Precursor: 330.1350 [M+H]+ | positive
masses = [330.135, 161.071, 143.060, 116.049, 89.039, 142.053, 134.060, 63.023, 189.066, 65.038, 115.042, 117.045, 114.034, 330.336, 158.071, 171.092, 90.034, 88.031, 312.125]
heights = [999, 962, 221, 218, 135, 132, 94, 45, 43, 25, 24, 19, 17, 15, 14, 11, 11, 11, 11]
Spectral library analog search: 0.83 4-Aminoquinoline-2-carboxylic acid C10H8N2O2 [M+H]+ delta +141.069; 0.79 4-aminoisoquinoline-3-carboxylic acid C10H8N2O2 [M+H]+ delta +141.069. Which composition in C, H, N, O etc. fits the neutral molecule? C19H15N5O. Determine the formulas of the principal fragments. 143.060 C9H7N2+, 142.053 C9H6N2+, 116.049 C8H6N+, 63.023 C5H3+. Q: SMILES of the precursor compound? O=C(c1cc(-n2cccc2)ccn1)N1CCn2c1nc1ccccc12. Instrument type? Orbitrap ID-X, MSn scans merged into one pseudo-MS2. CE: NCE 20/40/45/60 merged.
